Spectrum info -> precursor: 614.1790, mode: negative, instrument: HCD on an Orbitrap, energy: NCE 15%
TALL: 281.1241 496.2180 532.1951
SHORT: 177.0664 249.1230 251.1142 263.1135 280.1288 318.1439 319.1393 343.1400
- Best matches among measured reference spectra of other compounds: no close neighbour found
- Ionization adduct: [M+HCOO]-
- Possible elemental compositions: C25H33Cl2N5O6 (0.0 ppm), C25H32ClF4NO7 (+0.8 ppm), C25H34ClFN5O3PS (+2.7 ppm), C21H33FN3O12P (+3.9 ppm); 281 CHNOPSFCl formulas within 5 ppm
- From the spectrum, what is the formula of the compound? C25H33Cl2N5O6
- Class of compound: Organic acids and derivatives > Peptidomimetics > Hybrid peptides
- Molecule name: actinc
- What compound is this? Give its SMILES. CCC1NC(=O)C2C(Cl)C(Cl)CN2C(=O)C(CC)NC(=O)CC(c2ccccc2)NC(=O)C(CO)NC1=O
- Organisms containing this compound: Aster tataricus
